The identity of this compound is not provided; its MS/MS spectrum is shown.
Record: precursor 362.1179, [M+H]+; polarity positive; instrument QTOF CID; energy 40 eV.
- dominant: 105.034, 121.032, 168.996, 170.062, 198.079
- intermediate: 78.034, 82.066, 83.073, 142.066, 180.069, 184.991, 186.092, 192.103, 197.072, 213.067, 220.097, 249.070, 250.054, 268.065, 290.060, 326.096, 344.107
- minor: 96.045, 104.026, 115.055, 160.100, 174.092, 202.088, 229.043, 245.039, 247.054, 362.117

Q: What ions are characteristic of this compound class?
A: 105.034 = benzoyl
Q: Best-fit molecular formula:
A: C17H19N3O4S
Q: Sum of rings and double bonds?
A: 10
Q: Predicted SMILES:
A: O=S(=O)(c1cccc(C(=O)Nc2ccccn2)c1)N1CCCC(O)C1
Q: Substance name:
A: 3-[(3-hydroxypiperidin-1-yl)sulfonyl]-N-(pyridin-2-yl)benzamide
